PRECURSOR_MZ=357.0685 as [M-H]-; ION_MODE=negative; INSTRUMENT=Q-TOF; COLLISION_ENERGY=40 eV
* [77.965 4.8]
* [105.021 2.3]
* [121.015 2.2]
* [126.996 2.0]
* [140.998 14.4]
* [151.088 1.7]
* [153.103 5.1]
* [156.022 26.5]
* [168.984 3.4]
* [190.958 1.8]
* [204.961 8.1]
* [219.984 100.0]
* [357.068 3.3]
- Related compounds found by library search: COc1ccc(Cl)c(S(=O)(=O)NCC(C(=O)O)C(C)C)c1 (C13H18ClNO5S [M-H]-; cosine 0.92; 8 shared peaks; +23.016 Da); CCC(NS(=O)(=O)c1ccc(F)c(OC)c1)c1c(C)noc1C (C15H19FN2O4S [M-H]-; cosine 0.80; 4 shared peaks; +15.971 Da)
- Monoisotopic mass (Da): 358.0754
- Determine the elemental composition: C15H19ClN2O4S
- Determine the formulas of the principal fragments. 219.984 C7H7ClNO3S-, 153.103 C8H13N2O-, 77.965 NO2S-
- Anyone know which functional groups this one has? lactam; methoxy; sulfonamide; benzene ring; aryl chloride
- In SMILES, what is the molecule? Clc1ccc(OC)cc1S(=O)(=O)NC1CCC(=O)NC1C1CC1
